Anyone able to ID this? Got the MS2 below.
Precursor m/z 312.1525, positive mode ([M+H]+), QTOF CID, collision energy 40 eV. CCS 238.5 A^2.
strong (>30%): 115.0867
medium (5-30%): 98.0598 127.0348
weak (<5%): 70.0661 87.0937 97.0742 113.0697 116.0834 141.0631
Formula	C15H19F2N3O2
Smiles	CC(Cc1c(F)cccc1F)NC(=O)NC1CCN(C)C1=O
